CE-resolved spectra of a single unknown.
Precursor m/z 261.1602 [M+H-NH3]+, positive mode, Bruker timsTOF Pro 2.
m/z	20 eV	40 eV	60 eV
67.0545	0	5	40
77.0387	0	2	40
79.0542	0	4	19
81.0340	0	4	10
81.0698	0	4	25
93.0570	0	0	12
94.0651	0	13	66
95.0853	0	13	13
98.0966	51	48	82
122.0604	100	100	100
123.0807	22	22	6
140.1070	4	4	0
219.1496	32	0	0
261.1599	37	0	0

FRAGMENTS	219.1496 C13H19N2O+, 123.0807 C8H11O+, 122.0604 C7H8NO+, 98.0966 C6H12N+, 95.0853 C7H11+, 94.0651 C6H8N+, 93.0570 C6H7N+, 81.0698 C6H9+
FORMULA	C15H23N3O2
SMILES	C1(CC(N)=O)(NC(=O)c2[nH]c(C)cc2C)CCCCC1
